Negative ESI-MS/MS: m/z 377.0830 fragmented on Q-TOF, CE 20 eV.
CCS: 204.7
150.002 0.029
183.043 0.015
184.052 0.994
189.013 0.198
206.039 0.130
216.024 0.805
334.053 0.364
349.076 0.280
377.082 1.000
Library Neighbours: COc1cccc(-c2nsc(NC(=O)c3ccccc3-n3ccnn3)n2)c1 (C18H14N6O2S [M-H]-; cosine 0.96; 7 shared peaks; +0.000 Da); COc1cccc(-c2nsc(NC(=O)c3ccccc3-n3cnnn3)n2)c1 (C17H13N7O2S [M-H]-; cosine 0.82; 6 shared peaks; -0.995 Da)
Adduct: [M-H]-
Neutral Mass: 378.0899
Formula: C18H14N6O2S
Fragments: 216.024 C10H6N3OS-, 206.039 C9H8N3OS-, 189.013 C9H5N2OS-
Smiles: COc1ccc(-c2nsc(NC(=O)c3ccccc3-n3ccnn3)n2)cc1
Name: N-[3-(4-methoxyphenyl)-1,2,4-thiadiazol-5-yl]-2-(1H-1,2,3-triazol-1-yl)benzamide
